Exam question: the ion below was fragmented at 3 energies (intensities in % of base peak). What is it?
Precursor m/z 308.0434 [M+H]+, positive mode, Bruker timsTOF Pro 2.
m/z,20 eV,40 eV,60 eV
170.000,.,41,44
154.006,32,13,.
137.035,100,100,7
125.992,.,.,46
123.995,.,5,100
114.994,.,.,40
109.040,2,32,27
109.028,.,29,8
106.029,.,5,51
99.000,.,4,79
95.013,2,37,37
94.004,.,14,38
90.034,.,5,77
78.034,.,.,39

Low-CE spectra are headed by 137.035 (C6H5N2O2+); high-CE spectra are headed by 123.995 (C6H3ClN+).
Give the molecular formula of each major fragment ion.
154.006 C7H5ClNO+; 137.035 C6H5N2O2+; 123.995 C6H3ClN+; 109.040 C5H5N2O+; 106.029 C6H4NO+; 90.034 C6H4N+
What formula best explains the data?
C13H10ClN3O4
Which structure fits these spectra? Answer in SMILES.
Cn1nc(C(=O)Nc2cc(C(=O)O)ccc2Cl)ccc1=O
What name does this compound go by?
4-chloro-3-(1-methyl-6-oxo-1,6-dihydropyridazine-3-amido)benzoic acid
